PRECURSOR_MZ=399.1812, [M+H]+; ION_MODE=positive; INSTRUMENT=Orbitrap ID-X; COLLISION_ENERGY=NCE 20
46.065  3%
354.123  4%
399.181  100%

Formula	C24H22N4O2
Fragments	354.123 C22H16N3O2+, 46.065 C2H8N+
Smiles	CN(C)C(=O)Cc1ccc(NC(=O)c2ccc(-n3cnc4ccccc43)cc2)cc1
Name	4-(1H-1,3-benzodiazol-1-yl)-N-{4-[(dimethylcarbamoyl)methyl]phenyl}benzamide
